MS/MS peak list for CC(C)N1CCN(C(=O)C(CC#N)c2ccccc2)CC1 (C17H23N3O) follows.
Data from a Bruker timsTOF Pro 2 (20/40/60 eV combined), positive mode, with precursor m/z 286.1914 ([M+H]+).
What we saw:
dominant: [130.066, 286.192]
intermediate: [77.038, 87.092, 103.055, 161.084, 201.103, 244.145]
minor: [85.076, 86.096, 118.042, 129.139, 159.068, 187.100, 227.118, 243.150]
CCS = 167.4
